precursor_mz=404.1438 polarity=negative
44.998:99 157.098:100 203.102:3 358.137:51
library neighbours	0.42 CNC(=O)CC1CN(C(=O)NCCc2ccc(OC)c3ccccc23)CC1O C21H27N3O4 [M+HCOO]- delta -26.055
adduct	[M+HCOO]-
formula	C16H20F3N3O3
fragments	358.137 C16H19F3N3O3-, 157.098 C7H13N2O2-
smiles	CNC(=O)CC1CN(C(=O)NCc2cccc(C(F)(F)F)c2)CC1O
instrument	Orbitrap ID-X
collision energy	NCE 20
